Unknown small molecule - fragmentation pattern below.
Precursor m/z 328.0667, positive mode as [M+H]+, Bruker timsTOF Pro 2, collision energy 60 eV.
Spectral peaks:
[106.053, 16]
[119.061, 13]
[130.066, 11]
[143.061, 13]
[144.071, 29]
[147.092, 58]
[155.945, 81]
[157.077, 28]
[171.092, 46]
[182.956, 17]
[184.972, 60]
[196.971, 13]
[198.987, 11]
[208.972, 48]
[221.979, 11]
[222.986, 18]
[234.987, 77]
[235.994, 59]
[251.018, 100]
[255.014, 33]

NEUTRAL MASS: 327.0582
FRAGMENTS: 251.018 C11H12BrN2+; 235.994 C10H9BrN2+; 234.987 C10H8BrN2+; 184.972 C6H6BrN2+; 155.945 C5H3BrN+
FORMULA: C13H18BrN3O2
RDBE: 6
SMILES: CNC(=O)CC1(O)CCCN(c2cncc(Br)c2)C1
